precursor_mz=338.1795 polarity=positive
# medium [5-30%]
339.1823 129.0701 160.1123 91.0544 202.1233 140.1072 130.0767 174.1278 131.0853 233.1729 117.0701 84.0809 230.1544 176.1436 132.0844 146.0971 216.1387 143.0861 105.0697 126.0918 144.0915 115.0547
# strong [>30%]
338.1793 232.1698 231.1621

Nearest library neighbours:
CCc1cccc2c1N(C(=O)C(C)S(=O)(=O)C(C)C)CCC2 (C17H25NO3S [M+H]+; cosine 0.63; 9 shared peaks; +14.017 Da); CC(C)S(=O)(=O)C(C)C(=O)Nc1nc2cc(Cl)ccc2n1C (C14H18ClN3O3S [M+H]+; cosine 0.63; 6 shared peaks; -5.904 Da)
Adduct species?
[M+H]+
Molecular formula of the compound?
C18H27NO3S
What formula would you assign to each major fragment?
232.1698 C15H22NO+, 231.1621 C15H21NO+, 160.1123 C11H14N+, 129.0701 C10H9+, 91.0544 C7H7+
Which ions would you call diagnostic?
91.0544 = benzyl/tropylium
Q: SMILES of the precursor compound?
CC(C)S(=O)(=O)C(C)C(=O)N1CCCC(c2ccccc2)CC1
Chemical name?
1-(4-phenylazepan-1-yl)-2-(propane-2-sulfonyl)propan-1-one
Instrument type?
Bruker timsTOF Pro 2
Which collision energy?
20/40/60 eV combined
CCS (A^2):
178.2
